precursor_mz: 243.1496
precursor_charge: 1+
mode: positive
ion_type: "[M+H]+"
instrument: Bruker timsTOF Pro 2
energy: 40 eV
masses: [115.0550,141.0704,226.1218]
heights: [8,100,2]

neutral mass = 242.1419
candidate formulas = C7H20ClFN6 (+0.5 ppm), C15H18N2O (+1.7 ppm), C12H19FN2O2 (-3.0 ppm), C13H23O2P (-5.1 ppm), C10H18F4N2 (+7.1 ppm); 8 CHNOPSFCl formulas within 10 ppm
formula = C15H18N2O
fragments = 141.0704 C11H9+
smiles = CC(CN)NC(=O)Cc1cccc2ccccc12
